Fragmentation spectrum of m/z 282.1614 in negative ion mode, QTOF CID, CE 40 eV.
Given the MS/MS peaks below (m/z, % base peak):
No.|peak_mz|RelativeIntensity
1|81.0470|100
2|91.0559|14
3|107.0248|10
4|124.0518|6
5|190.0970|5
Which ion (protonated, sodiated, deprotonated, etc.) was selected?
[M-H]-
Dominant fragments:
190.0970 C10H12N3O-, 124.0518 C5H6N3O-, 107.0248 C5H3N2O-, 91.0559 C7H7-, 81.0470 C4H5N2-
Losses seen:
C7H8 (toluene) to 190.0970
Write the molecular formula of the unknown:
C17H21N3O
Index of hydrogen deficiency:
9
What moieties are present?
amide; benzene ring; pyrazole
Putative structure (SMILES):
O=C(Cc1ccn[nH]1)NC1(Cc2ccccc2)CCCC1
